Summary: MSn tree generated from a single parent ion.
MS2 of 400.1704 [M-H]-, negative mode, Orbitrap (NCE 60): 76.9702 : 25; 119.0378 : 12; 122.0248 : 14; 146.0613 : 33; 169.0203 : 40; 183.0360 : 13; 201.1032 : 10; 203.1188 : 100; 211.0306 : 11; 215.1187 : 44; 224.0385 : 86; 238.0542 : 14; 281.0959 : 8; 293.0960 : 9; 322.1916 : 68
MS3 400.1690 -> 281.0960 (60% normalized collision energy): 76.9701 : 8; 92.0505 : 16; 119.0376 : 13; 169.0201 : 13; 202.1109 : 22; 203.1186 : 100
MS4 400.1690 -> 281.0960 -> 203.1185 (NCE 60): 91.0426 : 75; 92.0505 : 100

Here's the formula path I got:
C21H26N3O3S- -(C8H9N)-> C13H17N2O3S- -(CH2O2S)-> C12H15N2O-
{"formula": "C21H27N3O3S", "class": "Carbonyl compounds", "smiles": "c1cc(C)nc(CCN2CCC(C(=O)c3ccc(NS(C)(=O)=O)cc3)CC2)c1"}
